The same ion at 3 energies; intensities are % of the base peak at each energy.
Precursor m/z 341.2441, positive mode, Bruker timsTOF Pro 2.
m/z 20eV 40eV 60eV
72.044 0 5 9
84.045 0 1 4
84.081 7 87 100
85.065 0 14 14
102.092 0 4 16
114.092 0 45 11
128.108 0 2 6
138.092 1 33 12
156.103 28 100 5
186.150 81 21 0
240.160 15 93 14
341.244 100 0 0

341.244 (C18H33N2O4+) rules the low-energy spectrum, and 84.081 (C5H10N+) rules the high-energy one.
{"adduct": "[M+H]+", "formula": "C18H32N2O4", "smiles": "CC(C)(C)C(=O)NCCC(=O)N1CCC(OCC2CCCO2)CC1"}
